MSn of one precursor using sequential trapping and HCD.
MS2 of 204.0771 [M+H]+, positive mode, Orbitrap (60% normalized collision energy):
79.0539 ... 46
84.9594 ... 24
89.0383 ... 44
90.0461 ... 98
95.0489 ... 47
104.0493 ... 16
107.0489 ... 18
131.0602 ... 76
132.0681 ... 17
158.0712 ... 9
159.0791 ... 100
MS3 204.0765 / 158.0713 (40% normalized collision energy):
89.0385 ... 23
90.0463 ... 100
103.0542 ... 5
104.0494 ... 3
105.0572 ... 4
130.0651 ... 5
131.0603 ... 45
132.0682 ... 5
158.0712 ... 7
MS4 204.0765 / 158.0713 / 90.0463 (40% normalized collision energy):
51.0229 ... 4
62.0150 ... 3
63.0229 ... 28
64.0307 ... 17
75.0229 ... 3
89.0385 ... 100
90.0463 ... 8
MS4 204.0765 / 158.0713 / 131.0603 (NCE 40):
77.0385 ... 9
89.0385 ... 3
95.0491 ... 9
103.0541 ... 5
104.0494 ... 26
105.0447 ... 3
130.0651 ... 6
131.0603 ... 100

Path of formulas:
C10H10N3O2+, minus CH2O2 gives C9H8N3+, minus C2H2N3 gives C7H6+
C10H10N3O2+, minus CH2O2 gives C9H8N3+, minus CHN gives C8H7N2+
FORMULA: C10H9N3O2
SMILES: O=C(O)Cc1ccc(-n2cnnc2)cc1
